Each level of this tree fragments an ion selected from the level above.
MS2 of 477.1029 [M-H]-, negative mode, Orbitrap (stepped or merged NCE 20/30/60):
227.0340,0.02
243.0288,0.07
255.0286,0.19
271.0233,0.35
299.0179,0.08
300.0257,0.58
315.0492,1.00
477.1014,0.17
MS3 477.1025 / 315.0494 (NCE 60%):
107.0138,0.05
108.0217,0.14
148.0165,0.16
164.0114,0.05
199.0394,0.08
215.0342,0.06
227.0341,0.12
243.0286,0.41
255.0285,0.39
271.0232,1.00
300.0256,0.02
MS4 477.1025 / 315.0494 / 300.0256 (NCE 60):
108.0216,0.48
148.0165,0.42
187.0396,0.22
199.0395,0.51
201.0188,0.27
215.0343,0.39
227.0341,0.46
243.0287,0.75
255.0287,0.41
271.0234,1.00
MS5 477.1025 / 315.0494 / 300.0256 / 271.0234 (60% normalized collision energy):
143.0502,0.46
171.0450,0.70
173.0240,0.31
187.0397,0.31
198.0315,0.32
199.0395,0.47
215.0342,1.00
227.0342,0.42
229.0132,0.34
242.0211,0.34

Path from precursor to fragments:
C22H21O12-, minus C6H10O5 gives C16H11O7-, minus CH3 gives C15H8O7-, minus CHO gives C14H7O6-
- Formula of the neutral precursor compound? C22H22O12
- Propose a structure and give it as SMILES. COc1c(-c2ccc(O)c(OC3OC(CO)C(O)C(O)C3O)c2)oc2cc(O)cc(O)c2c1=O
